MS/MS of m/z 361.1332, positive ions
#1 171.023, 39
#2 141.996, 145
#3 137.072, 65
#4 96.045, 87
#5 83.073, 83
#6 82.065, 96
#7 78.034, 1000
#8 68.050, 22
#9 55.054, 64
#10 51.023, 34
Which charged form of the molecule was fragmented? [M+H]+
Predicted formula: C17H20N4O3S
Main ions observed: 141.996 C5H4NO2S+, 96.045 C5H6NO+, 83.073 C5H9N+, 82.065 C5H8N+, 78.034 C5H4N+
Unsaturation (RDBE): 10
Key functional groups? sulfonamide, pyridine, pyrrolidine
Proposed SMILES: O=S(=O)(c1cccnc1)N1CCC(COc2ccc(C3CC3)nn2)C1
Instrument: Orbitrap ID-X
Which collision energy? NCE 60
